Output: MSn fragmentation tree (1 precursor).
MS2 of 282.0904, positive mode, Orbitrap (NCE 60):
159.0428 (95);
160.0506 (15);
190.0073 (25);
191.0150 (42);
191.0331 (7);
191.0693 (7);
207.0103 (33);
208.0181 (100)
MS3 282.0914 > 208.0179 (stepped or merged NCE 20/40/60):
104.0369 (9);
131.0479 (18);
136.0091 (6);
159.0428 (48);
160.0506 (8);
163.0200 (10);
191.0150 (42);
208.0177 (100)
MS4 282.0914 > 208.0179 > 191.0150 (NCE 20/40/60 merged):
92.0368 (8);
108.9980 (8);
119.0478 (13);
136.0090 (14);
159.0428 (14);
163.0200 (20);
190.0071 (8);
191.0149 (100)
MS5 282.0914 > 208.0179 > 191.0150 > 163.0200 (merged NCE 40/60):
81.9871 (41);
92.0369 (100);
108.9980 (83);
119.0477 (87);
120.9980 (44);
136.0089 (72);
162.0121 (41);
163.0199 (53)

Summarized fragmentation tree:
C12H16N3O3S+ -(C4H10O)-> C8H6N3O2S+ -(HO)-> C8H5N3OS+ -(CO)-> C7H5N3S+
1. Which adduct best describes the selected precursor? [M+H]+
2. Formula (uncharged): C12H15N3O3S
3. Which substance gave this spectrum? Ricobendazole
4. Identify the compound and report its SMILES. CCC[S+]([O-])c1ccc2nc(NC(=O)OC)[nH]c2c1
